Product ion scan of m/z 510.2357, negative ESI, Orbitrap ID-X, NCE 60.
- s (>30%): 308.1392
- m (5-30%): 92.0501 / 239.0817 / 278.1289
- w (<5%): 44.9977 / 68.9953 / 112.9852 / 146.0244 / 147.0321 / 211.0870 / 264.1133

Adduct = [M+HCOO]-
Formula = C25H31N5O4
Groups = ketone; tertiary amine; aniline nitrogen; urea; benzene ring; pyridine; morpholine
Smiles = O=C(NCCN1CCOCC1)Nc1ccc(C(=O)C=Cc2cccc(N3CCOCC3)n2)cc1
